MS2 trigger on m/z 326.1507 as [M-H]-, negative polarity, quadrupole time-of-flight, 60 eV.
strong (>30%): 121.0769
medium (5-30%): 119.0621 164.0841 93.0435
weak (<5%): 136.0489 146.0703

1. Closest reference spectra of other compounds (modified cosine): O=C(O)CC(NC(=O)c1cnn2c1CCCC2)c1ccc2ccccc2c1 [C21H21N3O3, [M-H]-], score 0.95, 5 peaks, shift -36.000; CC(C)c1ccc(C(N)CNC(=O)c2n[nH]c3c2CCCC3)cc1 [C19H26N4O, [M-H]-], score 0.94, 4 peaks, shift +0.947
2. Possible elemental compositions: C18H21N3O3 (-1.0 ppm), C14H25F3NO2P (+1.5 ppm), C11H27ClN5O2P (-3.4 ppm), C15H22FN3O4 (-4.5 ppm), C11H26FN5OS2 (+5.2 ppm); 36 CHNOPSFCl formulas within 10 ppm
3. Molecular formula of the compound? C18H21N3O3
4. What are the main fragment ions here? 164.0841 C8H10N3O-, 121.0769 C7H9N2-, 119.0621 C7H7N2-
5. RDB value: 10
6. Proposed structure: N(CC(C)(C(=O)O)c1ccccc1)C(=O)c1cnn2c1CCCC2
